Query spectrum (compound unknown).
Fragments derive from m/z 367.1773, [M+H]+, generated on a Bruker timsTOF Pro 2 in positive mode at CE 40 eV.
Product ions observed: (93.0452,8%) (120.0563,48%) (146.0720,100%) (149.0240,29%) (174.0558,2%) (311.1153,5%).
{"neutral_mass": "366.1692", "precursor_ion": "C20H23N4O3+", "fragments": "149.0240 C8H5O3+, 146.0720 C8H8N3+, 120.0563 C6H6N3+", "formula": "C20H22N4O3", "rdbe": "12", "groups": "ester, amide, benzene ring, pyridine", "smiles": "N(C(=O)c1cccc(C(=O)OC(C)(C)C)c1)C(C)c1nnc2ccccn12"}
